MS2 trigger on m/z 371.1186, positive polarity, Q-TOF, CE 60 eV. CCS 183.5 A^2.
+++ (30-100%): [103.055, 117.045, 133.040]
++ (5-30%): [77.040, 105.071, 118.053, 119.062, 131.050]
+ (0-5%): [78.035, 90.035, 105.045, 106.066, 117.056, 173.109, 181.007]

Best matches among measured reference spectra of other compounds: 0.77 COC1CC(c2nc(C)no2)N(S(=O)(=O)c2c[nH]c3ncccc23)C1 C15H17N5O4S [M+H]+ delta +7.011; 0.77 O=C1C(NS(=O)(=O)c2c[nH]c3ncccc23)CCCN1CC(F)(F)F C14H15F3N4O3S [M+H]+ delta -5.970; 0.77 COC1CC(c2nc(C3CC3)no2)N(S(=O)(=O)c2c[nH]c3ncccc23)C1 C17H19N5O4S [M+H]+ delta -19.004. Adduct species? [M+H]+. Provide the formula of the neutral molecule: C18H18N4O3S. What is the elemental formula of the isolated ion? C18H19N4O3S+. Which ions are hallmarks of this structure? 77.040 = phenyl. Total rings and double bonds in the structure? 12. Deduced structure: O=C1CC(c2ccccc2)N(S(=O)(=O)c2c[nH]c3ncccc23)CCN1.
